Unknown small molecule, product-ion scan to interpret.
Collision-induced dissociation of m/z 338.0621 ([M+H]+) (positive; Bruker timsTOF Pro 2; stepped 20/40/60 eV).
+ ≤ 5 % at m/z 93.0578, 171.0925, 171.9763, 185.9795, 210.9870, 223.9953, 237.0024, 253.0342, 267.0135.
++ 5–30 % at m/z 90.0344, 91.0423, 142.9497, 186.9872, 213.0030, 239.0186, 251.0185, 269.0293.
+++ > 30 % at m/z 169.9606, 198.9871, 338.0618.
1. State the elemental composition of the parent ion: C13H17BrN5O+
2. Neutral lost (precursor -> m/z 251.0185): C2H5N3O
3. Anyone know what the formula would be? C13H16BrN5O
4. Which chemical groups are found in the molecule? alcohol; aniline nitrogen; pyridine; pyrrolidine; aryl bromide
5. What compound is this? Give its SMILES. c1(N2CCC(O)(Cn3ccnn3)C2)cc(C)c(Br)cn1
